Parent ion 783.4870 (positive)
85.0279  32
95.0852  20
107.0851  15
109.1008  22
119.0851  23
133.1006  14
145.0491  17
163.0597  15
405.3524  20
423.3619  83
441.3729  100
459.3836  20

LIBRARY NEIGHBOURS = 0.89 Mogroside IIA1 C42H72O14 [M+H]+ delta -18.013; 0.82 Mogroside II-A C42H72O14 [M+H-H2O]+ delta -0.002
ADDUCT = [M+H-H2O]+
FORMULA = C42H72O14
PRECURSOR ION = C42H71O13+
FRAGMENTS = 441.3729 C30H49O2+; 423.3619 C30H47O+; 85.0279 C4H5O2+
CLASS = Steroids and steroid derivatives / Steroidal glycosides
SMILES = CC(CCC(O)C(C)(C)O)C1CCC2(C)C3CC=C4C(CCC(OC5OC(COC6OC(CO)C(O)C(O)C6O)C(O)C(O)C5O)C4(C)C)C3(C)C(O)CC12C
NAME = Mogroside II-A2
INSTRUMENT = Orbitrap ID-X
COLLISION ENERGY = stepped or merged NCE 15/20/60
